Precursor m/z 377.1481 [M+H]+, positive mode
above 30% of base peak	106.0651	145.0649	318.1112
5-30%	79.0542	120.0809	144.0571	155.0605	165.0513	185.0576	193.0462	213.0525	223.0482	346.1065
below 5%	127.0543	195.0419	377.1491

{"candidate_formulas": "C16H29N2O2PS2 (0.0 ppm), C20H19F3N2O2 (+2.6 ppm), C12H24ClF3N6S (-4.1 ppm); 59 CHNOPSFCl formulas within 5 ppm", "formula": "C20H19F3N2O2", "rdbe": "11", "smiles": "CNC(=O)C(NC(=O)C1CC1c1ccc(C(F)(F)F)cc1)c1ccccc1", "instrument": "Orbitrap ID-X, MSn scans merged into one pseudo-MS2", "collision_energy": "stepped or merged NCE 15/20/40/60"}
